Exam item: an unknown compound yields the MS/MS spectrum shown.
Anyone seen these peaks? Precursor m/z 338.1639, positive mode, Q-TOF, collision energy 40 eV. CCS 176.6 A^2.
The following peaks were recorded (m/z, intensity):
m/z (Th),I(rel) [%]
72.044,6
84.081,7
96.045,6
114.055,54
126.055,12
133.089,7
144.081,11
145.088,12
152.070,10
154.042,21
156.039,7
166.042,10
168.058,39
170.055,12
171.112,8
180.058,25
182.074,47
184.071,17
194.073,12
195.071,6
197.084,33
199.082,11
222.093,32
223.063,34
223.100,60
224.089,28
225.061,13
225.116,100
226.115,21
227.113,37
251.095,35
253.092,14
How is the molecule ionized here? [M+H]+
State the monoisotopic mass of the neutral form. 337.1557
Annotated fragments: 225.116 C12H18ClN2+; 223.100 C12H16ClN2+; 114.055 C5H8NO2+
Neutral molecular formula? C17H24ClN3O2
Total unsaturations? 7
Suggested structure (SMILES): CCNC(=O)CC(=O)N1CCCN(c2cccc(Cl)c2C)CC1
